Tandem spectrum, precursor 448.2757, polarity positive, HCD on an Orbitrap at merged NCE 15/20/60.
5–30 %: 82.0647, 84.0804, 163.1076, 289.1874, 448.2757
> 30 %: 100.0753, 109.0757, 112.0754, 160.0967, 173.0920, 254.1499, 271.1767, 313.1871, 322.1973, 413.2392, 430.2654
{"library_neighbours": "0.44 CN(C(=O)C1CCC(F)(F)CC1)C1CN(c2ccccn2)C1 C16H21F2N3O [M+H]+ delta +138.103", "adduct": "[M+H]+", "formula": "C19H37N5O7", "precursor_ion": "C19H38N5O7+", "rdbe": "4", "name": "sisomicin", "smiles": "CNC1C(O)C(OC2C(N)CC(N)C(OC3OC(CN)=CCC3N)C2O)OCC1(C)O", "reported_from": "Micromonospora inyonensis"}
